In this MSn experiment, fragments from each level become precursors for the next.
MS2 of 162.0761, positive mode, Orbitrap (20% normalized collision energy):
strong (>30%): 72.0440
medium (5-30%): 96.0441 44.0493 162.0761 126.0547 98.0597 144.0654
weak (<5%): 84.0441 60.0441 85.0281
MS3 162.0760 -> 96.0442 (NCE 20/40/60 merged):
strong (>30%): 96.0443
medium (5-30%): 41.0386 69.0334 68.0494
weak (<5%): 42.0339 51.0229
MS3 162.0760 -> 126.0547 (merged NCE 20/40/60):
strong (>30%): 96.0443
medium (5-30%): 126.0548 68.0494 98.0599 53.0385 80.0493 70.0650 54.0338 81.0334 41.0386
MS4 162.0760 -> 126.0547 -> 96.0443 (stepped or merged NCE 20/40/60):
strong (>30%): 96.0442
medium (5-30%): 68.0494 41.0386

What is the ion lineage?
C6H12NO4+ -(CH6O3)-> C5H6NO+
C6H12NO4+ -(H4O2)-> C6H8NO2+ -(CH2O)-> C5H6NO+
adduct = [M+H-H2O]+
formula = C6H13NO5
class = Carbohydrates and carbohydrate conjugates
np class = Carbohydrates / Aminosugars and aminoglycosides / Aminosugars
smiles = NC1C(O)OC(CO)C(O)C1O
name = D-Galactosamine
reported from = Escherichia coli
